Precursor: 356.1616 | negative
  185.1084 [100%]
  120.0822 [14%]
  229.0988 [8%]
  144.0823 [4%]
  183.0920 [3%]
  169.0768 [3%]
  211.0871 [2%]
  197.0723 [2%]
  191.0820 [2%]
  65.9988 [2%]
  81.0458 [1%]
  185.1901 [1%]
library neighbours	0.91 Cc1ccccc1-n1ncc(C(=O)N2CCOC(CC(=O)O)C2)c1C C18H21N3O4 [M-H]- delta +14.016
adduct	[M-H]-
candidate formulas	C19H23N3O4 (+0.1 ppm), C14H26F3N3O2S (-2.5 ppm), C20H19N7 (-3.7 ppm), C17H22F3N3O2 (+6.9 ppm), C12H23ClF3N7 (+9.3 ppm); 53 CHNOPSFCl formulas within 10 ppm
formula	C19H23N3O4
precursor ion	C19H22N3O4-
fragments	185.1084 C12H13N2-
name	2-{4-[1-(2,5-dimethylphenyl)-5-methyl-1H-pyrazole-4-carbonyl]morpholin-2-yl}acetic acid
smiles	Cc1ccc(C)c(-n2ncc(C(=O)N3CCOC(CC(=O)O)C3)c2C)c1
instrument	Bruker timsTOF Pro 2
collision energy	40 eV
ccs	185.7
